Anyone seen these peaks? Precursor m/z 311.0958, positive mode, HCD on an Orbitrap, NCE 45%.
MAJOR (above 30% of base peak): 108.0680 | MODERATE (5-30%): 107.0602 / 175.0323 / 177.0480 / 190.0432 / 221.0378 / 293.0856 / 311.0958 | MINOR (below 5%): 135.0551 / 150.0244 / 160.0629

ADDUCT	[M+H]+
FORMULA	C16H14N4OS
SMILES	O=C(NCc1ccncc1)c1csc(Nc2ccccc2)n1
